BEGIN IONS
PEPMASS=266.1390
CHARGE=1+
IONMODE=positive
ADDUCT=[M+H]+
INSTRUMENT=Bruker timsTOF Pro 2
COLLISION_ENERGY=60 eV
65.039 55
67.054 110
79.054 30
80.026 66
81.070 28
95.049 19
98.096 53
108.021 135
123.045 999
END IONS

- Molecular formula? C14H19NO4
- Give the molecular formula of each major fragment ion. 123.045 C7H7O2+, 108.021 C6H4O2+, 80.026 C5H4O+, 67.054 C5H7+, 65.039 C5H5+
- Rings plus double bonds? 6
- Canonical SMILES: CCc1ccc(C(=O)NC2(C(=O)O)CCCCC2)o1
